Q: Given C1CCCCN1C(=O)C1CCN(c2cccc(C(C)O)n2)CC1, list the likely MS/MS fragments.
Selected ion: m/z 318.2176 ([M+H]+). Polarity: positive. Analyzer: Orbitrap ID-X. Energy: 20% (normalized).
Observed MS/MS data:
318.218 = 100 (C18H28N3O2+)
300.207 = 23 (C18H26N3O+)
217.134 = 10 (C13H17N2O+)
215.118 = 4 (C13H15N2O+)
